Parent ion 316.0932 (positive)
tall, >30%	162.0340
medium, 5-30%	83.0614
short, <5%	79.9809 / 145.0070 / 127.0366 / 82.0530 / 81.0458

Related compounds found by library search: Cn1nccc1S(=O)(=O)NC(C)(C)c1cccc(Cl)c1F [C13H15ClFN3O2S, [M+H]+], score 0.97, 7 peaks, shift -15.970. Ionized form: [M+H]+. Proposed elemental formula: C13H15F2N3O2S. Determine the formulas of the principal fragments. 83.0614 C4H7N2+. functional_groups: sulfonamide, benzene ring, pyrazole, aryl fluoride. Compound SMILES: Cn1nccc1S(=O)(=O)NC(C)(C)c1ccc(F)c(F)c1. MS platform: Bruker timsTOF Pro 2. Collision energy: 20/40/60 eV combined. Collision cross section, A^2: 162.1.
